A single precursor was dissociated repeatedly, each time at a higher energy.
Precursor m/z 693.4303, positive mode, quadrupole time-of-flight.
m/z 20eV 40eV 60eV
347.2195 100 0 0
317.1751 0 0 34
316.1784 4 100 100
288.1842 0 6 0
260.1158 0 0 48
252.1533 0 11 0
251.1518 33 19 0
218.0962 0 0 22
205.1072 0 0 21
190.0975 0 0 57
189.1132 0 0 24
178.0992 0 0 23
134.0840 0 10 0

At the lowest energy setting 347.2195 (C17H27N6O2+) is the base peak; at the highest, 316.1784 (C16H22N5O2+) is.
Question: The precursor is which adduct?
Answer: [2M+H]+
Question: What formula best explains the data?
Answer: C17H26N6O2
Question: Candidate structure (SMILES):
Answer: CCCCc1noc(CNC2CC(=O)N(C)C2c2cnn(C)c2C)n1
